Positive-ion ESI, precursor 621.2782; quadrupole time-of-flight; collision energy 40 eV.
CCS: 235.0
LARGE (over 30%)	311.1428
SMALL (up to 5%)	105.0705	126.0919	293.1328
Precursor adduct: [2M+H]+. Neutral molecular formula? C15H22N2O3S. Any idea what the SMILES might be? CCc1ccccc1S(=O)(=O)NCC1CCN(C)C(=O)C1. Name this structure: 2-ethyl-N-[(1-methyl-2-oxopiperidin-4-yl)methyl]benzene-1-sulfonamide.
